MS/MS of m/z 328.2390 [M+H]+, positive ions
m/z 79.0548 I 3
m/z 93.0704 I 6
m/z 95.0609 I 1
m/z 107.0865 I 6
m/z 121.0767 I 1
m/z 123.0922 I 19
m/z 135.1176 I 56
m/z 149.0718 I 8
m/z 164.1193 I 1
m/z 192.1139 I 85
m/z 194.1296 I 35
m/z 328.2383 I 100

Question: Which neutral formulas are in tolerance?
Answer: C20H29N3O (+2.0 ppm), C10H27F2N9O (+3.2 ppm), C17H33N3OS (-8.3 ppm); 11 CHNOPSFCl formulas within 10 ppm
Question: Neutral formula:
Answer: C20H29N3O
Question: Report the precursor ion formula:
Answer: C20H30N3O+
Question: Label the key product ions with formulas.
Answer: 194.1296 C10H16N3O+; 192.1139 C10H14N3O+; 149.0718 C8H9N2O+; 135.1176 C10H15+; 123.0922 C7H11N2+
Question: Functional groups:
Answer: amide, pyrazole
Question: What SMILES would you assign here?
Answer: C12CC3CC(C1)CC(N(CC)C(=O)c1c4c(nn1C)CCC4)(C2)C3
Question: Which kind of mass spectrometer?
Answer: Bruker timsTOF Pro 2
Question: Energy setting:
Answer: 40 eV
Question: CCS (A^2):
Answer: 183.8
